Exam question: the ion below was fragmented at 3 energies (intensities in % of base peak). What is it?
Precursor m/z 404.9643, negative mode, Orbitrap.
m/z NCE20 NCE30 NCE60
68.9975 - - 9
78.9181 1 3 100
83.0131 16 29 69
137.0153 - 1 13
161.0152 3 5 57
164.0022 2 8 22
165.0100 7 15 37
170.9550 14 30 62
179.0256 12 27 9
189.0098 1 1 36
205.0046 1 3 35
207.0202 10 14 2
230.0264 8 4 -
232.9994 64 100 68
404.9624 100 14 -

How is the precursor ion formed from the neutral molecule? [M-H]-
Q: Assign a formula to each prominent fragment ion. 232.9994 C12H6ClO3-; 205.0046 C11H6ClO2-; 189.0098 C11H6ClO-; 170.9550 C5H4BrN2-; 164.0022 C9H5ClO-; 161.0152 C10H6Cl-; 83.0131 C4H3O2-; 78.9181 Br-
From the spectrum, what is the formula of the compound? C17H12BrClN2O3
Structure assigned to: 4-acetyl-1-(5-bromo-2-pyridinyl)-5-(4-chlorophenyl)-3-hydroxy-1,5-dihydro-2H-pyrrol-2-one
Output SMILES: CC(=O)C1=C(O)C(=O)N(c2ccc(Br)cn2)C1c1ccc(Cl)cc1
